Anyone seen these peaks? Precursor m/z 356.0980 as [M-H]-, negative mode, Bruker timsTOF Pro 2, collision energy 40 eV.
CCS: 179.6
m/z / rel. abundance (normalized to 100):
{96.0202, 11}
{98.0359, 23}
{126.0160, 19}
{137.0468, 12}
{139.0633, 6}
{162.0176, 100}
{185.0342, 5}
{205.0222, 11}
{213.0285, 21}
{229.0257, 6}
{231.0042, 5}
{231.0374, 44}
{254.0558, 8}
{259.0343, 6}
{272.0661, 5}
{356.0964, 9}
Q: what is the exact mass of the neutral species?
357.1049
Identify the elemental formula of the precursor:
C14H13F3N5O3-
Label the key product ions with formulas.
213.0285 C9H4F3N2O-, 162.0176 C6H3F3NO-, 137.0468 C5H5N4O-, 126.0160 C6H2F2N-, 98.0359 C3H4N3O-
Note: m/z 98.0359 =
C3H4N3O-
The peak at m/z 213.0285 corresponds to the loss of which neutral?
C5H9N3O2
What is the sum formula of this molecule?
C14H14F3N5O3
Calculate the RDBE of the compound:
9
List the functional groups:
amide; pyridine; trifluoromethyl
Translate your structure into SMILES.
CCOc1nc(C(F)(F)F)ccc1C(=O)N1CCn2c(n[nH]c2=O)C1
